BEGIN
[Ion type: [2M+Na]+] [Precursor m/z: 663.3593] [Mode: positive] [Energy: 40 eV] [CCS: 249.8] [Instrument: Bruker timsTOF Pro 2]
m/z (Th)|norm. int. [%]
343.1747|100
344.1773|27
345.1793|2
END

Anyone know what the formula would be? C16H24N4O3. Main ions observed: 343.1747 C16H24N4NaO3+.
